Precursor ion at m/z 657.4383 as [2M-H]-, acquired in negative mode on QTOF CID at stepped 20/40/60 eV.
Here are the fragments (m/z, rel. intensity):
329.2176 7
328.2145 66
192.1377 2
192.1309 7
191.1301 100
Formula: C18H27N5O
Fragments: 328.2145 C18H26N5O-; 191.1301 C10H15N4-
Smiles: O=C(NCC1CC=CCC1)N1CCCC(c2n[nH]c(C3CC3)n2)C1
